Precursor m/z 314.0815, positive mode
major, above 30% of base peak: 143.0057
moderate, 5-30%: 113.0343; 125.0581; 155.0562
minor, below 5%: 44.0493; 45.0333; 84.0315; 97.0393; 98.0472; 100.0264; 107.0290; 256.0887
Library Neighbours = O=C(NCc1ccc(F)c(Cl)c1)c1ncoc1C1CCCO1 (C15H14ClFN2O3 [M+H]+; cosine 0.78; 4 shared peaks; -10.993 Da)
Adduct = [M+H]+
Candidate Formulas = C12H13ClFN5O2 (+0.1 ppm), C12H21ClFNOS2 (+1.6 ppm), C10H20NO6PS (-2.1 ppm), C10H9F2N7O3 (+2.3 ppm), C10H17F2N3O2S2 (+3.8 ppm); 30 CHNOPSFCl formulas within 5 ppm
Formula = C12H13ClFN5O2
Precursor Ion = C12H14ClFN5O2+
Smiles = Nc1nonc1C(=O)NCCNCc1c(F)cccc1Cl
Instrument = Orbitrap ID-X
Collision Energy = NCE 60%
